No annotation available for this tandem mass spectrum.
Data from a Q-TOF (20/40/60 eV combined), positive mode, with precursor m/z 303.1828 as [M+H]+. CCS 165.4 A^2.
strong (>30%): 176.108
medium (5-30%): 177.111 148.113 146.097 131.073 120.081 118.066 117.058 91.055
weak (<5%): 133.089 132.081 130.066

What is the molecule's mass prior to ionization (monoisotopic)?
302.1743
What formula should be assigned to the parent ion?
C16H23N4O2+
m/z 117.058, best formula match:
C8H7N+
Characteristic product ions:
91.055 = benzyl/tropylium
Which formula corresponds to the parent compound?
C16H22N4O2
What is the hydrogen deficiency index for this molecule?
8
Identify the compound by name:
methyl[(5-methyl-1,3,4-oxadiazol-2-yl)methyl]{[2-(morpholin-4-yl)phenyl]methyl}amine
Output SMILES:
Cc1nnc(CN(C)Cc2ccccc2N2CCOCC2)o1
